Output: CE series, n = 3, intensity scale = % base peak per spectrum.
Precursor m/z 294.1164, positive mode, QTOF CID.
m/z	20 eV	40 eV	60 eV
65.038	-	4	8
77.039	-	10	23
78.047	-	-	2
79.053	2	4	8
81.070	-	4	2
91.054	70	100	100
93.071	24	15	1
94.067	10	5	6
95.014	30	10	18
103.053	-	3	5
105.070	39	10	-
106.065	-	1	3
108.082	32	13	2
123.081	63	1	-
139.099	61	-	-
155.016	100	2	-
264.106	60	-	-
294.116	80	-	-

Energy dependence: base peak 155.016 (C7H7O2S+) at low CE -> 91.054 (C7H7+) at high CE.
What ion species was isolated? [M+H-H2O]+. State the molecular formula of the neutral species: C15H21NO4S. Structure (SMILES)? Cc1cccc(S(=O)(=O)NC2CC(O)C23CCOCC3)c1.
